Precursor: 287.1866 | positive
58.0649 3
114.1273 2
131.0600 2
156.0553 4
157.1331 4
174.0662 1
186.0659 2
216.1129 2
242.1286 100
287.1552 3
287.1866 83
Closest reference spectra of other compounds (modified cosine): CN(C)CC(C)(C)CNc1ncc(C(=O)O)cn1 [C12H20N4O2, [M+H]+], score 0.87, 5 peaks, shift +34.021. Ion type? [M+H]+. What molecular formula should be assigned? C16H22N4O. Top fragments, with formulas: 242.1286 C14H16N3O+; 157.1331 C8H17N2O+; 156.0553 C9H6N3+. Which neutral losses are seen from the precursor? C2H7N (dimethylamine or ethylamine) to 242.1286. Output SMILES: CC(C)C(CN(C)C)NC(=O)c1nncc2ccccc12. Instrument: Orbitrap ID-X. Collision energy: NCE 20.
